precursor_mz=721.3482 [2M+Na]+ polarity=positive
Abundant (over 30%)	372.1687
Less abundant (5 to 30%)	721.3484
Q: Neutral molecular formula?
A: C21H23N3O2
Q: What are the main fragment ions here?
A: 372.1687 C21H23N3NaO2+
Q: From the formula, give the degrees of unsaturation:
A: 12
Q: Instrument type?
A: Bruker timsTOF Pro 2
Q: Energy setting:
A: 20 eV
Q: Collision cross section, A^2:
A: 262.2
